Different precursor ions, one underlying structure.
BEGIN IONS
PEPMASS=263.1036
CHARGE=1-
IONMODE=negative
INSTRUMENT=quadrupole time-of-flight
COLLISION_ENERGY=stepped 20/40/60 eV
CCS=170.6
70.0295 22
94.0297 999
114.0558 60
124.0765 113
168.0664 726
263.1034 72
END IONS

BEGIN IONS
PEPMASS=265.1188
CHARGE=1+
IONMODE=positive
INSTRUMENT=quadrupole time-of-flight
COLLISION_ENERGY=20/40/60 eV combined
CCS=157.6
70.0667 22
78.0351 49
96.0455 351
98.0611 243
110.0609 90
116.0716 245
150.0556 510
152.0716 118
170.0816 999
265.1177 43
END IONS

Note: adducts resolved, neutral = 264.1109 from 263.1036 as [M-H]-; 264.1115 from 265.1188 as [M+H]+.
1. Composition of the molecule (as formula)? C13H16N2O4
2. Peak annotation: from the [M+H]+ precursor, 170.0816 C8H12NO3+, 150.0556 C8H8NO2+, 116.0716 C5H10NO2+, 98.0611 C5H8NO+, 96.0455 C5H6NO+
3. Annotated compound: 1-[3-(2-oxo-1,2-dihydropyridin-1-yl)propanoyl]pyrrolidine-3-carboxylic acid
4. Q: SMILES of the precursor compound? O=C(O)C1CCN(C(=O)CCn2ccccc2=O)C1
